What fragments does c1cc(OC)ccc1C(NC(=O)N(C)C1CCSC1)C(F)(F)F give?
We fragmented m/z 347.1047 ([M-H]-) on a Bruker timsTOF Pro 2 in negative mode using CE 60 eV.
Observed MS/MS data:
195.013(1000) C9H3F2NO2-, 68.996(823) CF3-, 167.019(567), 118.030(266), 191.026(201), 70.065(117) C4H8N-, 147.013(115), 117.021(75), 116.051(57) C8H6N-, 171.022(40), 210.040(28)
CCS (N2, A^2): 180.6
